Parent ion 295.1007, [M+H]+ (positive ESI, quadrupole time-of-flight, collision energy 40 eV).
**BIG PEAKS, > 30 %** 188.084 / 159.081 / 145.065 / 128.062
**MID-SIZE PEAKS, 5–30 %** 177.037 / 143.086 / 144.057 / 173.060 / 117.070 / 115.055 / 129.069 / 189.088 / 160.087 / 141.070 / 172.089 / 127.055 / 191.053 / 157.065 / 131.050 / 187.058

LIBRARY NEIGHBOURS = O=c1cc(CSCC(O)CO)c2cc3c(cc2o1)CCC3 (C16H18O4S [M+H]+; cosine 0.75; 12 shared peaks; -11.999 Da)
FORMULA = C15H18O4S
PRECURSOR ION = C15H19O4S+
RDBE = 7
SMILES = CCc1ccc2c(CSCC(O)CO)cc(=O)oc2c1
